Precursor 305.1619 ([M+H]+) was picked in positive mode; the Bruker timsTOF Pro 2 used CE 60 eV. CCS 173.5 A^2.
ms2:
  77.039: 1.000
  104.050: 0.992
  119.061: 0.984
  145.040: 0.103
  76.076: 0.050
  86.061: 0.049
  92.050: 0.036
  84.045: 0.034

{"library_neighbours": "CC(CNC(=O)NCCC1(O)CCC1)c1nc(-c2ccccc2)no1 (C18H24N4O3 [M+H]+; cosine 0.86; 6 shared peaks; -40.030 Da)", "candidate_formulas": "C15H20N4O3 (+3.6 ppm), C10H21ClN8O (+6.4 ppm), C10H20F4N4O2 (+7.8 ppm); 22 CHNOPSFCl formulas within 10 ppm", "formula": "C15H20N4O3", "precursor_ion": "C15H21N4O3+", "fragments": "145.040 C8H5N2O+; 119.061 C7H7N2+; 86.061 C4H8NO+; 84.045 C4H6NO+; 77.039 C6H5+; 76.076 C3H10NO+", "diagnostic_ions": "77.039 = phenyl", "smiles": "CC(O)CNC(=O)NCC(C)c1nc(-c2ccccc2)no1"}
